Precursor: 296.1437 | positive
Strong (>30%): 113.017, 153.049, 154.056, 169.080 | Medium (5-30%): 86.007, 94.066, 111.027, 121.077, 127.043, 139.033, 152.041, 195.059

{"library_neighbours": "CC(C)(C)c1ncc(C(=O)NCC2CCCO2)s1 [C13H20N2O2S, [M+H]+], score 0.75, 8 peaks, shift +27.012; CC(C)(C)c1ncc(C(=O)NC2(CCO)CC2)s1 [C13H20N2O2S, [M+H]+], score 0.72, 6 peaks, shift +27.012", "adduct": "[M+H]+", "formula": "C14H21N3O2S", "fragments": "169.080 C8H13N2S+; 154.056 C7H10N2S+; 153.049 C7H9N2S+; 139.033 C6H7N2S+; 113.017 C4H5N2S+", "smiles": "CC1OCCC1NC(=O)Nc1nc2c(s1)CCC2(C)C", "instrument": "Bruker timsTOF Pro 2", "collision_energy": "60 eV", "ccs": "169.9"}
